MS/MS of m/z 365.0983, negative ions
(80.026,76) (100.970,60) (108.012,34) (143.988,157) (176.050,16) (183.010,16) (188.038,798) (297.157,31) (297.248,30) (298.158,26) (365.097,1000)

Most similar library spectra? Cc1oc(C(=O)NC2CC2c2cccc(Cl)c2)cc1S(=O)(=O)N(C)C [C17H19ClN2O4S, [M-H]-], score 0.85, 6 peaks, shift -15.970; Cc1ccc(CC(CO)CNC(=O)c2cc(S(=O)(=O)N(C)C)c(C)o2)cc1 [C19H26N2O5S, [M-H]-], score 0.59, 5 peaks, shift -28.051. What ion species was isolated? [M-H]-. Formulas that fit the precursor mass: C17H19FN2O4S (+1.7 ppm), C19H20ClFO4 (+5.9 ppm), C10H16F2N8O3S (+5.9 ppm); 131 CHNOPSFCl formulas within 10 ppm. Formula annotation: C17H19FN2O4S. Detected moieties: amide, sulfonamide, benzene ring, furan, aryl fluoride. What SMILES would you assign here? Cc1oc(C(=O)Nc2ccc(C3CC3)c(F)c2)cc1S(=O)(=O)N(C)C. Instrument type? Bruker timsTOF Pro 2. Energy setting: 20/40/60 eV combined. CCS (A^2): 199.1.
